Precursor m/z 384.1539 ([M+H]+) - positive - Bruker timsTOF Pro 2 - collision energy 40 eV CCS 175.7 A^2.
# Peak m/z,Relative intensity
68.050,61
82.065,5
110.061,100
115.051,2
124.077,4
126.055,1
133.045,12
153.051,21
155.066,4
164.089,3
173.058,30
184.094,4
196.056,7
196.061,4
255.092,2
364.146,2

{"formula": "C18H20F3N3O3", "smiles": "CN(Cc1c(C)noc1C)C(=O)C(=O)NC(C)c1cccc(C(F)(F)F)c1"}
